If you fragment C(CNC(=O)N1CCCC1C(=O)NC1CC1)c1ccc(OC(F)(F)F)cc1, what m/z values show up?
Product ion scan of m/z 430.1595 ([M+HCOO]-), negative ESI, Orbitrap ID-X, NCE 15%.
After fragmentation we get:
strong (>30%): 384.1536 [C18H21F3N3O3-] 153.1027 [C8H13N2O-]
medium (5-30%): 44.9977
